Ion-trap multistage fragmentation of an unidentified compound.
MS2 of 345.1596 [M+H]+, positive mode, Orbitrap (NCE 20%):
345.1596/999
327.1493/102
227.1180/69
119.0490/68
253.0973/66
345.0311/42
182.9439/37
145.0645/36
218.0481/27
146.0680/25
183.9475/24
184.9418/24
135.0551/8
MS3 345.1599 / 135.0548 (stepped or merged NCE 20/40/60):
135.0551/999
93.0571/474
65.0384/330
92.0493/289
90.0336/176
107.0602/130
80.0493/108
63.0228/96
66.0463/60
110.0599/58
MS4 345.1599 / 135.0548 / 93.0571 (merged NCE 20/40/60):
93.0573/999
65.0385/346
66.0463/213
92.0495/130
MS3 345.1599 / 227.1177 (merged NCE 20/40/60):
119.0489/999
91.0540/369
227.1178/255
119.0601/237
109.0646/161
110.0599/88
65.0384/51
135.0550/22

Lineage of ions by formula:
C22H21N2O2+, minus C15H14O gives C7H7N2O+, minus CNO gives C6H7N+
C22H21N2O2+, minus C8H6O gives C14H15N2O+
Q: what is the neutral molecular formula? C22H20N2O2. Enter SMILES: Cc1ccc(NC(=O)c2cccc(NC(=O)Cc3ccccc3)c2)cc1.
